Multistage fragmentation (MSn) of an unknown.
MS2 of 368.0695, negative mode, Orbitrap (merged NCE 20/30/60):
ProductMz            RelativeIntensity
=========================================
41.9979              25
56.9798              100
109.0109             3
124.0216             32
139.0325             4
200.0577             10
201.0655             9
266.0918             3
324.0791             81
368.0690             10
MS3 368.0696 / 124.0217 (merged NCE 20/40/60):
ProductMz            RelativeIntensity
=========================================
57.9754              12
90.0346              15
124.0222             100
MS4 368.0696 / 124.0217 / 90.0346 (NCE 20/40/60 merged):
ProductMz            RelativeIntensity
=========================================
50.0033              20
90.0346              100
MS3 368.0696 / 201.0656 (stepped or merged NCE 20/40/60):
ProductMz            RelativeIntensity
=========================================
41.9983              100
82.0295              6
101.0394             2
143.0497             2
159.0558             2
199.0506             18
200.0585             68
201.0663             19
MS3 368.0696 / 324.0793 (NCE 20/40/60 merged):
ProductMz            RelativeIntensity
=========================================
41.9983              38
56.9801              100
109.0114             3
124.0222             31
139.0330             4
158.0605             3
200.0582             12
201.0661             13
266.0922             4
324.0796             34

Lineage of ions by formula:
C18H14N3O4S-, minus C12H8N2O4 gives C6H6NS-, minus H2S gives C6H4N-
C18H14N3O4S-, minus C7H5NO2S gives C11H9N2O2-
C18H14N3O4S-, minus CO2 gives C17H14N3O2S-
- Which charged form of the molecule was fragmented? [M-H]-
- Assigned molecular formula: C18H15N3O4S
- Which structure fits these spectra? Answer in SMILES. CC(=NNC(=O)c1c(-c2ccccc2)noc1C)c1ccc(C(=O)O)s1
- State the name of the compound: 5-{N-[(5-methyl-3-phenyl-4-isoxazolyl)carbonyl]ethanehydrazonoyl}-2-thiophenecarboxylic acid
